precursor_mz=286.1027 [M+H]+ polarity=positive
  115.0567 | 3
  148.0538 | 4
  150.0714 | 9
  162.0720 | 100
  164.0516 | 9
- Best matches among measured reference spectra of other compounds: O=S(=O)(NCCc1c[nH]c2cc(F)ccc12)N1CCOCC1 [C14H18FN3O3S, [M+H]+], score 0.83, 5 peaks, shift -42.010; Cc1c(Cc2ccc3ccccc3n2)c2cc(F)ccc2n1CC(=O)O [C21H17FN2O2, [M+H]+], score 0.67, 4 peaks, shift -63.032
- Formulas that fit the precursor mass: C14H20ClNOS (0.0 ppm), C20H12FN (+0.2 ppm), C9H17F2N3O3S (-1.6 ppm), C12H16FN3O2S (+2.4 ppm), C11H18ClF2NO3 (+3.8 ppm); 28 CHNOPSFCl formulas within 10 ppm
- Formula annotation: C12H16FN3O2S
- Which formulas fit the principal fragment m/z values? 162.0720 C10H9FN+, 150.0714 C9H9FN+
- Unsaturation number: 6
- Output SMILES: CN(C)S(=O)(=O)NCCc1c[nH]c2cc(F)ccc12
- Instrument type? Bruker timsTOF Pro 2
- Which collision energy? 20 eV
- CCS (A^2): 153.5
